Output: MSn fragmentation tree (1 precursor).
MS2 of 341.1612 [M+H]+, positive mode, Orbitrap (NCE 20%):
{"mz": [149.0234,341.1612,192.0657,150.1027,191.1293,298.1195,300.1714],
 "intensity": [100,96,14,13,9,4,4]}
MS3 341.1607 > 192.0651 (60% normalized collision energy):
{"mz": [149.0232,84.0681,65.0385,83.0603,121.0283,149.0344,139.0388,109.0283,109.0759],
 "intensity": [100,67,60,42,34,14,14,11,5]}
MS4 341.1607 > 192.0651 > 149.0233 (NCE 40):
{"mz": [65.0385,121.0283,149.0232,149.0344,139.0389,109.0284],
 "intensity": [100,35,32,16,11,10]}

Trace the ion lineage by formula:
C18H21N4O3+ -(C8H11N3)-> C10H10NO3+ -(C2H5N)-> C8H5O3+
- State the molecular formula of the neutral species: C18H20N4O3
- What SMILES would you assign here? Cc1cnc(CN2CCN(C(=O)c3ccc4c(c3)OCO4)CC2)nc1
